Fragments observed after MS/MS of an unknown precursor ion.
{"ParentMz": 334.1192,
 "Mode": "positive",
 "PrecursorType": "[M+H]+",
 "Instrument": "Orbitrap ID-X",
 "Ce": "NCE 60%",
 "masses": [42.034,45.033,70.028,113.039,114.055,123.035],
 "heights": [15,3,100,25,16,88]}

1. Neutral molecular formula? C16H16FN3O4
2. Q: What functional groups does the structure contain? amide, methoxy, benzene ring, morpholine, aryl fluoride
3. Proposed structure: COc1cc(=O)n(-c2ccc(F)cc2)nc1C(=O)N1CCOCC1
